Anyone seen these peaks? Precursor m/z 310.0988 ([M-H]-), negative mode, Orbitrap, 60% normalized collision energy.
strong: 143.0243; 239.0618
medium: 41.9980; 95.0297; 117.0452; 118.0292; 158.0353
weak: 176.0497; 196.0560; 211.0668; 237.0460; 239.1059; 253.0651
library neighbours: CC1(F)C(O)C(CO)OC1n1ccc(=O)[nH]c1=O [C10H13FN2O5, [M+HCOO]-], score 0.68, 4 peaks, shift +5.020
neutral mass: 311.1070
formula: C17H14FN3O2
fragments: 158.0353 C8H4N3O-; 143.0243 C8H3N2O-; 117.0452 C7H5N2-; 95.0297 C6H4F-; 41.9980 CNO-
smiles: c1(C(=O)Nc2ccc(-c3nnc(CC)o3)cc2)ccc(F)cc1
